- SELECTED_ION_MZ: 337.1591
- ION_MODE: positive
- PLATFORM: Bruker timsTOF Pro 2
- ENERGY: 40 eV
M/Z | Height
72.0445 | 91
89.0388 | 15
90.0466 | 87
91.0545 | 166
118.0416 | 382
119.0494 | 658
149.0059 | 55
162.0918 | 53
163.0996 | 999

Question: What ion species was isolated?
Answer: [M+H]+
Question: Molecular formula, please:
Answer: C17H24N2O3S
Question: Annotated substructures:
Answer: amide; benzene ring
Question: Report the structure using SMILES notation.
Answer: CN(C)C(=O)c1cccc(CS(=O)CC(=O)NC2CCCC2)c1
